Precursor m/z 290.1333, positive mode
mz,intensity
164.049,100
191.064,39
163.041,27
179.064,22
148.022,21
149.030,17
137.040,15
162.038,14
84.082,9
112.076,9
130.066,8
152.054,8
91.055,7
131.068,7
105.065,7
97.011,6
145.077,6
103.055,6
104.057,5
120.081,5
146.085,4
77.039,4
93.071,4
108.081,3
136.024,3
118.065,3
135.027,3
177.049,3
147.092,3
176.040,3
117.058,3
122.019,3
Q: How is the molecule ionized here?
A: [M+H]+
Q: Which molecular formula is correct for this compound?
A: C15H19N3OS
Q: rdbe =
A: 8
Q: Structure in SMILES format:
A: Cc1ccc2sc(NCC3CCCNC3=O)nc2c1C
Q: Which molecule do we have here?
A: 3-{[(4,5-dimethyl-1,3-benzothiazol-2-yl)amino]methyl}piperidin-2-one
Q: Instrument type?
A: Bruker timsTOF Pro 2
Q: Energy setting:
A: 60 eV
